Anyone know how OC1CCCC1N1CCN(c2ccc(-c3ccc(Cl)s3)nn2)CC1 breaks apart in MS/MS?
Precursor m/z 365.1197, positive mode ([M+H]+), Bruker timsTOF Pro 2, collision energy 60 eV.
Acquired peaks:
strong (>30%): 175.033 194.978 [C8H4ClN2S+] 202.045 238.021 [C10H9ClN3S+] 264.037 [C12H11ClN3S+]
medium (5-30%): 104.956 206.048 236.005 [C10H7ClN3S+]
CCS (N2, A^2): 189.8
